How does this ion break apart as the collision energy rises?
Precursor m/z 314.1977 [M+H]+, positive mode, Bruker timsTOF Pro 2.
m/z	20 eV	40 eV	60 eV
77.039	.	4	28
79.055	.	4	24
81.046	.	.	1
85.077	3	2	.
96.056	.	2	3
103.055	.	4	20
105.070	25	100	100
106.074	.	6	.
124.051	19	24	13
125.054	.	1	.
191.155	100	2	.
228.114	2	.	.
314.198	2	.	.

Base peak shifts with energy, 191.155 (C12H19N2+) first, then 105.070 (C8H9+) at the top of the ramp.
{"fragments": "191.155 C12H19N2+, 124.051 C5H6N3O+, 105.070 C8H9+, 103.055 C8H7+, 79.055 C6H7+, 77.039 C6H5+", "formula": "C17H23N5O", "smiles": "Cc1ccccc1CN1CCN(C(=O)Nc2ccnn2C)CC1", "name": "N-(1-methyl-1H-pyrazol-5-yl)-4-[(2-methylphenyl)methyl]piperazine-1-carboxamide"}
